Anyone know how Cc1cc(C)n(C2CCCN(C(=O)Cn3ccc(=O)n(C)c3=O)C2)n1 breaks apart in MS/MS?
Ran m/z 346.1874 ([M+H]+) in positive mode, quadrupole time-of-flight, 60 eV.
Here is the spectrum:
strong (>30%): 82.0292 [C4H4NO+]
medium (5-30%): 84.0814 [C5H10N+] 139.0507 [C6H7N2O2+] 97.0769 [C5H9N2+]
CCS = 174.6
